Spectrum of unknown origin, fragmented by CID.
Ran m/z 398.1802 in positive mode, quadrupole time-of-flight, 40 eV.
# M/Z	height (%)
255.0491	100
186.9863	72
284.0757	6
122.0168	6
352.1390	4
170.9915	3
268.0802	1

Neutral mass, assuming [M+H]+: 398.1802 - 1.0073 = 397.1729 Da.
Formula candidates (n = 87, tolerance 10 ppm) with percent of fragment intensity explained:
C19H26F2N3O2P -0.4 ppm, 100%
C20H28FNO4S +1.6 ppm, 100%
C14H24N9O3P -2.6 ppm, 100%
C23H27NO3S +4.4 ppm, 100%
Both C20H28FNO4S and C14H24N9O3P annotate the same product ions, yet the formula is C20H28FNO4S (+1.6 ppm, RDBE 7).
Going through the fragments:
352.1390 C18H23FNO3S+, loss of ethanol (C2H6O)
284.0757 C13H15FNO3S+, loss of C7H14O
255.0491 C12H12FO3S+, loss of C8H17NO
186.9863 C7H4FO3S+, loss of C13H25NO
170.9915 C7H4FO2S+, loss of C13H25NO2
122.0168 C7H3FO+, loss of C13H26NO3S
ID: CCOCC1CCCN(C(=O)c2cc(S(=O)(=O)C3CCCC3)ccc2F)C1  FORMULA: C20H28FNO4S
